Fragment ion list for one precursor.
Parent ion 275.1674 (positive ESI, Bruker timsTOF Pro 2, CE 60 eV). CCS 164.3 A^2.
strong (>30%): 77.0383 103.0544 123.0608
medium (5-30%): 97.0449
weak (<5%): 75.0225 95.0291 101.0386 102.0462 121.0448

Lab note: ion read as [M+H]+, so M = 275.1674 - 1.0073 = 274.1601 Da.
Within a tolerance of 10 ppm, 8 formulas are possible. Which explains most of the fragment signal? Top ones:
C12H20F2N4O -1.4 ppm, 80%
C15H19FN4 +2.7 ppm, 100%
C12H23FN4S -9.6 ppm, 80%
Most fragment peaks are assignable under C15H19FN4, so it is kept (+2.7 ppm, RDBE 8).
The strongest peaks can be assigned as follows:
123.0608 C8H8F+, loss of C7H12N4
121.0448 C8H6F+, loss of C7H14N4
103.0544 C8H7+, loss of C7H13FN4
101.0386 C8H5+, loss of C7H15FN4
97.0449 C6H6F+, loss of C9H14N4
95.0291 C6H4F+, loss of C9H16N4
77.0383 C6H5+, loss of C9H15FN4; phenyl
Final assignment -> 1-[(4-fluoro-3-methylphenyl)methyl]-2-(4H-1,2,4-triazol-3-yl)piperidine, C15H19FN4, Cc1cc(CN2CCCCC2c2nnc[nH]2)ccc1F
